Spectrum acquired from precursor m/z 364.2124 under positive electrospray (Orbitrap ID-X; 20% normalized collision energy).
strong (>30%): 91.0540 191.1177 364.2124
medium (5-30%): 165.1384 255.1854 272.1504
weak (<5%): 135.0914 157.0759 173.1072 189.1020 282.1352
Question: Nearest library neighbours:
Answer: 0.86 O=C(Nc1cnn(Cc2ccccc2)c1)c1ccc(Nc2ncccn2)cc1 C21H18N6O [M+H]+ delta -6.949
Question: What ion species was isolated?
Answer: [M+H]+
Question: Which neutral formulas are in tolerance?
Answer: C17H30FNO6 (-1.6 ppm), C13H26F5N5O (-1.7 ppm), C21H25N5O (-2.2 ppm), C13H27ClFN9 (-3.0 ppm), C15H30ClN5O3 (+3.9 ppm); 14 CHNOPSFCl formulas within 5 ppm
Question: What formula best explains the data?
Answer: C21H25N5O
Question: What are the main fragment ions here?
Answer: 191.1177 C11H15N2O+; 165.1384 C10H17N2+; 91.0540 C7H7+
Question: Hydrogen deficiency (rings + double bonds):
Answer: 12
Question: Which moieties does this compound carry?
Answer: amide; benzene ring; pyrazole
Question: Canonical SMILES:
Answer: Cn1cc(C(=O)Nc2cnn(Cc3ccccc3)c2)c(C2CCCCC2)n1
